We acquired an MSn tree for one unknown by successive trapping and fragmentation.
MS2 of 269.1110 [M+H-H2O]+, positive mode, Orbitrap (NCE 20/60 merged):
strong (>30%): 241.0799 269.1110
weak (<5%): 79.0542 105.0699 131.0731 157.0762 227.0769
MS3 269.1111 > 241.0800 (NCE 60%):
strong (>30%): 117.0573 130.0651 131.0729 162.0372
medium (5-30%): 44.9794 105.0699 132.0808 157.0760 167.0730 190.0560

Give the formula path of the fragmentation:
C16H17N2S+ -(C2H4)-> C14H13N2S+
Formula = C16H18N2OS
Smiles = n1(CC(=O)c2ccc(C)cc2)c2c(sc1=N)CCCC2
Name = pifithrin
